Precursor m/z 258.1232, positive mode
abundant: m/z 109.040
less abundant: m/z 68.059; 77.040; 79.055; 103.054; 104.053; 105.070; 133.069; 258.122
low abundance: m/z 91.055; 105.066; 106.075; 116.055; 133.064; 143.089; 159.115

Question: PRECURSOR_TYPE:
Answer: [M+H-H2O]+
Question: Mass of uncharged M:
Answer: 275.1270
Question: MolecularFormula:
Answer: C14H17N3O3
Question: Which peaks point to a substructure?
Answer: 77.040 = phenyl
Question: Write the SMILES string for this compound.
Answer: Cn1cc(C(=O)NCC(O)COc2ccccc2)cn1
Question: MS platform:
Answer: Bruker timsTOF Pro 2
Question: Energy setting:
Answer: stepped 20/40/60 eV
Question: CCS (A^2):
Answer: 158.0
